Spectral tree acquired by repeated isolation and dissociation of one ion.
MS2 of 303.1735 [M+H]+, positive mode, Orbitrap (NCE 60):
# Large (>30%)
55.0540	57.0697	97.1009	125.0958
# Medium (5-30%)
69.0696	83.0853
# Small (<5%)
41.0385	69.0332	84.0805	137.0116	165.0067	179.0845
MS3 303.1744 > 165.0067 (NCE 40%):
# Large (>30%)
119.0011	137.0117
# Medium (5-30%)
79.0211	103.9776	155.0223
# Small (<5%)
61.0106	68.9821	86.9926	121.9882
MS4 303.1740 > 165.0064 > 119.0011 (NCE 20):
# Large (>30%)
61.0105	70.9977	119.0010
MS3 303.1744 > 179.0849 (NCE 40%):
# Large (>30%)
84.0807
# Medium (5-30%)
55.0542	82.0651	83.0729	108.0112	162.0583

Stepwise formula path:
C14H27N2O3S+ -(C8H12O)-> C6H15N2O2S+
Best-fit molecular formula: C14H26N2O3S. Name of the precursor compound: N-[(1-methanesulfonylpyrrolidin-3-yl)methyl]-2,2,3,3-tetramethylcyclopropane-1-carboxamide. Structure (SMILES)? CC1(C)C(C(=O)NCC2CCN(S(C)(=O)=O)C2)C1(C)C.
